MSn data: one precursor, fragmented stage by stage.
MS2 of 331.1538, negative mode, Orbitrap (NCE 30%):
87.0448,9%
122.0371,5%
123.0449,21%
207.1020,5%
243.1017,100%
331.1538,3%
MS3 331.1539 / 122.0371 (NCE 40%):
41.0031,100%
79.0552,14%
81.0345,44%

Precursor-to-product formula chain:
C19H23O5-, minus C12H17O3 gives C7H6O2-
- The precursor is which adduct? [M-H]-
- Molecular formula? C19H24O5
- Which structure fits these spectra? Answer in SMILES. Cc1cc(O)cc(Oc2cc(C)c(CC(O)C(C)(C)O)c(O)c2)c1
